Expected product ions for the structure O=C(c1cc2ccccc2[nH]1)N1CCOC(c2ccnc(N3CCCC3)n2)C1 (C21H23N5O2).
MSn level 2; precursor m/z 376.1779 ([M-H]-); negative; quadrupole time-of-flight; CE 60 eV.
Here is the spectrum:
116.0513|999 C8H6N-;141.0445|120 C9H5N2-;155.0624|73 C10H7N2-;190.0991|43 C10H12N3O-
